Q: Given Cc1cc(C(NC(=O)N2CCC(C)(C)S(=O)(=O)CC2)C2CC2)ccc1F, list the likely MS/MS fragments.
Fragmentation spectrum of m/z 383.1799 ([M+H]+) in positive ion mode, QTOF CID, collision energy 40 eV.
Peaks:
mz,intensity,formula
104.017,3,C3H6NOS+
109.046,3,C7H6F+
122.028,10,C3H8NO2S+
123.062,27,C8H8F+
128.063,2,
135.062,13,C9H8F+
143.087,6,
148.069,14,C10H9F+
161.077,4,C11H10F+
163.093,100,C11H12F+
178.091,6,C7H16NO2S+
Ion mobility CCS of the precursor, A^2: 188.9
